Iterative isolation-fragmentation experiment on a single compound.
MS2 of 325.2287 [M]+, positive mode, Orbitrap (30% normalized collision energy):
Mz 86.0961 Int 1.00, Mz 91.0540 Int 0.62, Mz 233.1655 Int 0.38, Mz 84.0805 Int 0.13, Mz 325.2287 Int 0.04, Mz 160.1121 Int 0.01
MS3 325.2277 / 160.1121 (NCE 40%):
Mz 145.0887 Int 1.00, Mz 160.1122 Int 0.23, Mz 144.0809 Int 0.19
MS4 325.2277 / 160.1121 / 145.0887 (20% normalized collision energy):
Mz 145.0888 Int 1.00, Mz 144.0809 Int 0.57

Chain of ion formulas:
C21H29N2O+, minus C10H15NO gives C11H14N+, minus CH3 gives C10H11N+
Formula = C21H29N2O+
Class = Organic acids and derivatives > Carboxylic acids and derivatives > Amino acids, peptides, and analogues
Smiles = CC[N+](CC)(CC(=O)Nc1c(C)cccc1C)Cc1ccccc1
Name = Denatonium
